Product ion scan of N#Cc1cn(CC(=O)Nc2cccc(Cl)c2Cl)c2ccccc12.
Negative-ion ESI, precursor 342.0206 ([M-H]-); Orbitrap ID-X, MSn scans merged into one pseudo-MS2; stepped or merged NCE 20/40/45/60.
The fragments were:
strong (>30%): 141.046 [C9H5N2-] 342.020 [C17H10Cl2N3O-] 153.046 [C10H5N2-]
medium (5-30%): 181.040 [C11H5N2O-] 155.061 [C10H7N2-] 65.014 159.972 [C6H4Cl2N-] 151.991 [C7H3ClNO-]
weak (<5%): 144.045 154.053 [C10H6N2-] 64.007 185.951 [C7H2Cl2NO-] 306.043 [C17H9ClN3O-]
